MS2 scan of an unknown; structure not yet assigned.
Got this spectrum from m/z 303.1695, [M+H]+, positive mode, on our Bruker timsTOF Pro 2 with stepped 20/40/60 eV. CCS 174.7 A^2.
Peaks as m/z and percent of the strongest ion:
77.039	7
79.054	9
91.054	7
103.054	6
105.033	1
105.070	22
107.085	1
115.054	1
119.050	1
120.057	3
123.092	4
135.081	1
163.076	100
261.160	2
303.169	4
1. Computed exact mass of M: 302.1630
2. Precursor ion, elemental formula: C17H23N2O3+
3. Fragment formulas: 163.076 C10H11O2+; 105.070 C8H9+; 79.054 C6H7+
4. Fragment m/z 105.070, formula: C8H9+
5. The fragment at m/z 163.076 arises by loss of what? C7H12N2O
6. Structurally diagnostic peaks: 77.039 = phenyl
7. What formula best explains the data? C17H22N2O3
8. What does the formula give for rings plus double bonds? 8
9. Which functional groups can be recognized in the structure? amide, lactam, methoxy, benzene ring, pyrrolidine
10. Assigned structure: COc1c(C)cc(C(=O)N2C3CCC2CC(=O)NC3)cc1C
